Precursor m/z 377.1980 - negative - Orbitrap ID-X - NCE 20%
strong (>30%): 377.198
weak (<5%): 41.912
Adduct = [M-H]-
Neutral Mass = 378.2067
Formula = C19H27FN4O3
Precursor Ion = C19H26FN4O3-
